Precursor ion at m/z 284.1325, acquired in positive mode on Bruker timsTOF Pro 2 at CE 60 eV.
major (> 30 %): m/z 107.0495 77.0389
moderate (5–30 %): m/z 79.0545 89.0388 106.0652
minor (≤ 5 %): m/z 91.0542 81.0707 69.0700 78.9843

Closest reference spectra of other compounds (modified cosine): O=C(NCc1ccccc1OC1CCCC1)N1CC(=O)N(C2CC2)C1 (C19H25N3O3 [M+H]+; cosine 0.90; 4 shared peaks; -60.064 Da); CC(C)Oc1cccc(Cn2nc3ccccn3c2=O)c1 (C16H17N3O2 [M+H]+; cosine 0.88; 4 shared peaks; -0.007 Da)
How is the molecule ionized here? [M+H]+
Calculate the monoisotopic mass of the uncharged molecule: 283.1242
Which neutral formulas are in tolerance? C7H21N7OS2 (+1.1 ppm), C14H21NO3S (+3.6 ppm), C12H23F2NS2 (+4.3 ppm), C13H24Cl2FN (-6.2 ppm), C9H19F2N5OS (-9.2 ppm); 20 CHNOPSFCl formulas within 10 ppm
Anyone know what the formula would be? C14H21NO3S
What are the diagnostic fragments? 91.0542 = benzyl/tropylium, 77.0389 = phenyl
Candidate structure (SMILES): CC1COCCC1NCc1ccc(S(C)(=O)=O)cc1
